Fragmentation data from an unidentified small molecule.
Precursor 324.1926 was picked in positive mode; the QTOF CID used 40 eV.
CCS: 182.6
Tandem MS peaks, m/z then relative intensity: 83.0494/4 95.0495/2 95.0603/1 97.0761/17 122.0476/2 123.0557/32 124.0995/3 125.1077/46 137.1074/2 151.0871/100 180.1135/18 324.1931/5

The [M+H]+ assignment implies a neutral mass of 324.1926 - 1.0073 = 323.1853 Da.
10 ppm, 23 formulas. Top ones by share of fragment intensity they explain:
C16H25N3O4 +2.5 ppm, 100%
C14H22FN7O -5.1 ppm, 100%
C9H22FN9O3 +7.3 ppm, 34%
Parsimony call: C16H25N3O4 (+2.5 ppm, RDBE 6) beats C14H22FN7O, which covers the fragments equally but needs more heteroatom kinds.
Product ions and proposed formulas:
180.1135 C9H14N3O+, loss of C7H12O3
151.0871 C8H11N2O+, loss of C8H15NO3
125.1077 C7H13N2+, loss of C9H13NO4
123.0557 C6H7N2O+, loss of C10H19NO3
97.0761 C5H9N2+, loss of C11H17NO4
83.0494 C5H7O+, loss of C11H19N3O3
Substructure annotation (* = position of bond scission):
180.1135 *CNC(=O)c1c(C)nn(CC)c1C
151.0871 *C(=O)c1c(C)nn(CC)c1C
125.1077 *c1c(C)nn(CC)c1C
123.0557 *C(=O)c1c(C)nn(*)c1C
Candidate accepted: CCn1nc(C)c(C(=O)NCC(C(=O)O)C2CCOCC2)c1C, C16H25N3O4.
